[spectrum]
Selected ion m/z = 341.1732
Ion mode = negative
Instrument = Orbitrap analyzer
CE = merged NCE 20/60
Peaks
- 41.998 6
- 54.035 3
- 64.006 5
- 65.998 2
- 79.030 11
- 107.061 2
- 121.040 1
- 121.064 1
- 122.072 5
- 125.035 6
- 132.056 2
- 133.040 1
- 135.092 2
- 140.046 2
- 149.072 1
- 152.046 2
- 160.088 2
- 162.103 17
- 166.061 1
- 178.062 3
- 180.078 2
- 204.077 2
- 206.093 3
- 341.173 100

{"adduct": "[M-H]-", "precursor_ion": "C17H21N6O2-", "fragments": "162.103 C9H12N3-; 125.035 C5H5N2O2-; 79.030 C4H3N2-; 64.006 C3N2-; 41.998 CNO-", "diagnostic_ions": "41.998 = cyanate", "formula": "C17H22N6O2", "smiles": "c1(=O)cc(N2CC3CN(c4ncnc(C)c4C)CC3C2)[nH]c(=O)n1C"}
